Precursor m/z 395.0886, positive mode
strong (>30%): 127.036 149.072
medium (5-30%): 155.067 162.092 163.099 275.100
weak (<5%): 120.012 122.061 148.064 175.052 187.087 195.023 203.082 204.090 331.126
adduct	[M+H]+
neutral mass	394.0799
candidate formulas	C16H13F3N6OS (-2.6 ppm), C18H16F2N2O4S (+3.7 ppm), C15H14F4N2O6 (+6.4 ppm), C21H15FN2O3S (+6.6 ppm); 211 CHNOPSFCl formulas within 10 ppm
formula	C18H16F2N2O4S
smiles	COc1ccc(-c2noc(C(C)S(=O)(=O)Cc3ccc(F)c(F)c3)n2)cc1
instrument	Bruker timsTOF Pro 2
collision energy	20 eV
ccs	179.6
